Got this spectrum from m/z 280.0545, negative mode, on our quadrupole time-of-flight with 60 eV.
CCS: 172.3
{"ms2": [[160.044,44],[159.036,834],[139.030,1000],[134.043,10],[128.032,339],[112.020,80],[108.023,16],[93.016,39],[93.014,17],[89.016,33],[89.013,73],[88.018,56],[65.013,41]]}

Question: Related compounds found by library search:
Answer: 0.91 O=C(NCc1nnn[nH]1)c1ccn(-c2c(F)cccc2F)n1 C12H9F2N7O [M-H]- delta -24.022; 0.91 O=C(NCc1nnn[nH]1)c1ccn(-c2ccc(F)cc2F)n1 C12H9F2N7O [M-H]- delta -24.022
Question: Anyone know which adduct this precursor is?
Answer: [M-H]-
Question: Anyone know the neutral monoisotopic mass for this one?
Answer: 281.0612
Question: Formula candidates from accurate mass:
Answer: C5H15ClF2N5O2P (-0.8 ppm), C12H9F2N3O3 (+2.1 ppm), C16H12NO2P (+4.3 ppm); 40 CHNOPSFCl formulas within 10 ppm
Question: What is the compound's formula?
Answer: C12H9F2N3O3
Question: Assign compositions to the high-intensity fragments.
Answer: 159.036 C9H4FN2-, 139.030 C9H3N2-, 65.013 C3HN2-
Question: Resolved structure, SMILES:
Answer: O=C(O)CNC(=O)c1ccn(-c2c(F)cccc2F)n1
